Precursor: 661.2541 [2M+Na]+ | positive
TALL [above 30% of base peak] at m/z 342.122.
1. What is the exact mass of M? 319.1321
2. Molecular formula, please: C19H17N3O2
3. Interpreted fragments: 342.122 C19H17N3NaO2+
4. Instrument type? Bruker timsTOF Pro 2
5. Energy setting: 40 eV
6. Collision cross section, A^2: 254.3
